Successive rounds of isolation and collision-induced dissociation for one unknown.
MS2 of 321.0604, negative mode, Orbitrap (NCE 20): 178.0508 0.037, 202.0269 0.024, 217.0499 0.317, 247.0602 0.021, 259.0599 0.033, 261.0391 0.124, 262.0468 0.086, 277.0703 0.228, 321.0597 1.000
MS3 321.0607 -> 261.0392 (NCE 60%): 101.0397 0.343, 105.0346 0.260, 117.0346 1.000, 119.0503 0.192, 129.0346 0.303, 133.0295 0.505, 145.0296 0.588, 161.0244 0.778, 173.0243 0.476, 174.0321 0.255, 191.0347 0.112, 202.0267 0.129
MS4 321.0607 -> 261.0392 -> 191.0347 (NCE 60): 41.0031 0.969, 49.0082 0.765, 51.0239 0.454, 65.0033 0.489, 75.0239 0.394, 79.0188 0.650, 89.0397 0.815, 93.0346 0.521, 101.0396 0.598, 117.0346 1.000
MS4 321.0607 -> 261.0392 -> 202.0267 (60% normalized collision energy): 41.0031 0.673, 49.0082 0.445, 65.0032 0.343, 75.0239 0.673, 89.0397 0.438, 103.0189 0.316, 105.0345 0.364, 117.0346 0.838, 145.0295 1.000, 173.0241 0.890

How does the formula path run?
C15H13O8- -(C2H4O2)-> C13H9O6- -(C3H2O2)-> C10H7O4-
C15H13O8- -(C2H4O2)-> C13H9O6- -(C2H3O2)-> C11H6O4-
- Precursor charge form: [M-H]-
- What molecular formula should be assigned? C15H14O8
- Output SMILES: o1c2c(c(=O)c3c(C(=O)OC)c(O)c(O)cc13)COC(C)(O)C2
